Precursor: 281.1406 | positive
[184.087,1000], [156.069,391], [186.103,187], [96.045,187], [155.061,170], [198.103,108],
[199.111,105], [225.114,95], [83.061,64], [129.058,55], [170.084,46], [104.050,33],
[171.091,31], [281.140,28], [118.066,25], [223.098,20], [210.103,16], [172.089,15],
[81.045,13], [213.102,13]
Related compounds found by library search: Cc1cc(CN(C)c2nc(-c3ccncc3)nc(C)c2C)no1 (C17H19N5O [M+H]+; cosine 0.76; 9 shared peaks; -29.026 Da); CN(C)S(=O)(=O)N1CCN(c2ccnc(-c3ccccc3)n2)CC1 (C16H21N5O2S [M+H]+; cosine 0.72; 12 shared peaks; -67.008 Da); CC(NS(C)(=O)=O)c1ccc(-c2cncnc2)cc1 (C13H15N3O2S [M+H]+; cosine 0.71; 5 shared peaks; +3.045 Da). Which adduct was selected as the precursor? [M+H]+. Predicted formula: C16H16N4O. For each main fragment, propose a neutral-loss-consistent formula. 186.103 C11H12N3+; 184.087 C11H10N3+; 156.069 C10H8N2+; 155.061 C10H7N2+; 96.045 C5H6NO+. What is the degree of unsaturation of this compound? 11. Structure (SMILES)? Cc1cc(CN(C)c2ccnc(-c3ccccc3)n2)no1. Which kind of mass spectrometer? Bruker timsTOF Pro 2. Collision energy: 40 eV. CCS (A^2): 167.4.
